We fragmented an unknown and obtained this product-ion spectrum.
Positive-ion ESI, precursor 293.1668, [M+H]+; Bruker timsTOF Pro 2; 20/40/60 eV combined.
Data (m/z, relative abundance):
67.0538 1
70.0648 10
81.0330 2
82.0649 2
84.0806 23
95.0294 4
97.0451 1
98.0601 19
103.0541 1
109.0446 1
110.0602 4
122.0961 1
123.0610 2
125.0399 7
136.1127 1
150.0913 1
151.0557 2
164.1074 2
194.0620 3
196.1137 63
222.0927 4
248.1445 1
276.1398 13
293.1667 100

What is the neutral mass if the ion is [M+H]+? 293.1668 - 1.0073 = 292.1595 Da.
Elemental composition C16H21FN2O2 (+2.8 ppm, RDBE 7), picked from 15 formulas within 10 ppm.
Key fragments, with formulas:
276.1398 C16H19FNO2+, loss of ammonia (H3N)
196.1137 C11H15FNO+, loss of C5H7NO
98.0601 C5H8NO+, loss of C11H14FNO
84.0806 C5H10N+, loss of C11H12FNO2; tetrahydropyridinium (piperidine type)
70.0648 C4H8N+, loss of C12H14FNO2
Rough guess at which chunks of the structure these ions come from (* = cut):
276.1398 *C1CC(C(=O)N2CCC(Oc3cccc(F)c3)CC2)C1
196.1137 *N1CCC(Oc2cccc(F)c2)CC1
98.0601 *C(=O)C1CC(N)C1
84.0806 *C1CCN(*)CC1
Match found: C16H21FN2O2 / NC1CC(C(=O)N2CCC(Oc3cccc(F)c3)CC2)C1
Why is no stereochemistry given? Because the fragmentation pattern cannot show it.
